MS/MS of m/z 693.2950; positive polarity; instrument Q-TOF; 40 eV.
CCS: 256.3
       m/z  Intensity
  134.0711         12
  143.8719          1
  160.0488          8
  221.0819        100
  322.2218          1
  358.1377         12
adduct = [2M+Na]+
neutral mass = 335.1513
formula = C16H22ClN5O
groups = tertiary amine; urea; benzene ring; pyrazole; aryl chloride
smiles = c1(C(CN(C)C)NC(=O)NCc2ccnn2C)ccc(Cl)cc1
